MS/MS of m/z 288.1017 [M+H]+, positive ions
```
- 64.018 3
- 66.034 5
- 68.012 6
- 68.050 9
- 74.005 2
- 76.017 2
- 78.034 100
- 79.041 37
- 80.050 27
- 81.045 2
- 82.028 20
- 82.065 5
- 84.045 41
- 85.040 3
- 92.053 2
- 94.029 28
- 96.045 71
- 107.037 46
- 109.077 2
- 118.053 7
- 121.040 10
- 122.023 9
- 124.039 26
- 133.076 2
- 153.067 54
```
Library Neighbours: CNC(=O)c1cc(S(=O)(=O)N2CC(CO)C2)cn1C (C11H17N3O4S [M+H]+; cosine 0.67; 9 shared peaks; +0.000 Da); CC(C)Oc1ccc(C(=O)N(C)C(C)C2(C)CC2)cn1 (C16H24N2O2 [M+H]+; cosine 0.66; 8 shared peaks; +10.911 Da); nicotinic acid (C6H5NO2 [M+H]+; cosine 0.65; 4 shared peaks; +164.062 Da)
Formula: C11H17N3O4S
Fragments: 121.040 C6H5N2O+; 107.037 C6H5NO+; 84.045 C4H6NO+; 80.050 C5H6N+; 78.034 C5H4N+
Smiles: O=S(=O)(c1cc(C(=O)NC)n(C)c1)N1CC(OC)C1
Instrument: Bruker timsTOF Pro 2
Collision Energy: 60 eV
Ccs: 165.7
